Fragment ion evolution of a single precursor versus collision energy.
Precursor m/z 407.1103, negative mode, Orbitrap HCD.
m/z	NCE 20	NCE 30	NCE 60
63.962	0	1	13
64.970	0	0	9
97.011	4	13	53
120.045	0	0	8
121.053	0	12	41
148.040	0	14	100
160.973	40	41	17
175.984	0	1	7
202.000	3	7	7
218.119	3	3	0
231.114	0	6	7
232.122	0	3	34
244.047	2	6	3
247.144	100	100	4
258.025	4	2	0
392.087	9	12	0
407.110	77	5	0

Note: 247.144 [C14H19N2O2-] is the top peak at low CE, replaced by 148.040 [C8H6NO2-] once the energy is high.
{"adduct": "[M-H]-", "formula": "C19H24N2O4S2", "smiles": "COc1ccc(NC(=O)C2CCCN(S(=O)(=O)c3ccc(C)s3)C2)cc1C"}
